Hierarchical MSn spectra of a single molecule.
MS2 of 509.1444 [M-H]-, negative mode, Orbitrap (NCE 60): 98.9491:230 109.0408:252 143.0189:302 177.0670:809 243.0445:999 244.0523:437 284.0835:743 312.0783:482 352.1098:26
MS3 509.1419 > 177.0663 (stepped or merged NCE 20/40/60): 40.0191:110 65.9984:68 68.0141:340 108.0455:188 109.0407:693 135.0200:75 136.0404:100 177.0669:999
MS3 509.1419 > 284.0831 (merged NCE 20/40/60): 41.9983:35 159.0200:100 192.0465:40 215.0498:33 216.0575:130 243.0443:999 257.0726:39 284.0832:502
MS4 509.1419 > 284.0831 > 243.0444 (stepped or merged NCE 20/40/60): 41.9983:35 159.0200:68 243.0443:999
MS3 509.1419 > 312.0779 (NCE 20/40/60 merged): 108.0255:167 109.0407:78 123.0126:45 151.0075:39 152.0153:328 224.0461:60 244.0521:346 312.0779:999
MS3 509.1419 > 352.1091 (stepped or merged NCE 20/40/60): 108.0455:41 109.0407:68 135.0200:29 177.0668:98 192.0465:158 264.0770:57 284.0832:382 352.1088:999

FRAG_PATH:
C26H20F3N4O4- -(C17H11F3N2O2)-> C9H9N2O2-
FORMULA	C26H21F3N4O4
SMILES	O=C(Nc1cc(Oc2cc(F)c(NC(=O)C3(C(=O)Nc4ccc(F)cc4)CC3)cc2F)ccn1)C1CC1
NAME	Altiratinib
